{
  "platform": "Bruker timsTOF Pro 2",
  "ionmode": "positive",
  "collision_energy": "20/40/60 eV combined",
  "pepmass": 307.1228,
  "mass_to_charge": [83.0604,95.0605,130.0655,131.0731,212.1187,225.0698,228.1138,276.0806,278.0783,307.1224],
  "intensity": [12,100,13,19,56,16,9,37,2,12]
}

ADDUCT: [M+H]+
FORMULA: C14H18N4O2S
SMILES: CNS(=O)(=O)c1ccc2c(c1)CCN2Cc1cncn1C
